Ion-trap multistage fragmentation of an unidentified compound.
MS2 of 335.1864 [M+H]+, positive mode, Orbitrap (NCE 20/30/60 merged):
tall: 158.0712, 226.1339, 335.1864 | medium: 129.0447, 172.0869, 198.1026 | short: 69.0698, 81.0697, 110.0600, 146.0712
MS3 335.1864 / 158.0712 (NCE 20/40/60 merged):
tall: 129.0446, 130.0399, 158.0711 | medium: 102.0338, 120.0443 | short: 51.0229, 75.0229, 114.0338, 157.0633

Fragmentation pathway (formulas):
C20H23N4O+, minus C11H15NO gives C9H8N3+
1. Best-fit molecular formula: C20H22N4O
2. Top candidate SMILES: Cc1cccnc1OCC1CCN(c2ncnc3ccccc23)CC1
3. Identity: 4-(4-{[(3-methylpyridin-2-yl)oxy]methyl}piperidin-1-yl)quinazoline
